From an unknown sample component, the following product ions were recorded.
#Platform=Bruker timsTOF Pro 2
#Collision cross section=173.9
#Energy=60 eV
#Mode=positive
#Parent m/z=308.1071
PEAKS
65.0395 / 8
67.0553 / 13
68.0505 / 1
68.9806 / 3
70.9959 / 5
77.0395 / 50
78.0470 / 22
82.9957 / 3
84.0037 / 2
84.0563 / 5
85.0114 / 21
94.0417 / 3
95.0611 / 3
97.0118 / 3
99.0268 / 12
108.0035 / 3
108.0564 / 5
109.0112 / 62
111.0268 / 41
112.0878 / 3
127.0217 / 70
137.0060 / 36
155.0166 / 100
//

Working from [M+H]+: M = 308.1071 - 1.0073 = 307.0998 Da.
Of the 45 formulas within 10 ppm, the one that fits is C14H17N3O3S (+2.5 ppm, RDBE 8).
Diagnostic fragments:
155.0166 C7H7O2S+, loss of C7H11N3O
137.0060 C7H5OS+, loss of C7H13N3O2
127.0217 C6H7OS+, loss of C8H11N3O2
111.0268 C6H7S+, loss of C8H11N3O3
109.0112 C6H5S+, loss of C8H13N3O3
85.0114 C4H5S+, loss of C10H13N3O3
67.0553 C5H7+, loss of C9H11N3O3S
In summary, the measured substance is Cc1nc(C2CCN(Cc3cc(C(=O)O)sc3C)C2)no1, of composition C14H17N3O3S.
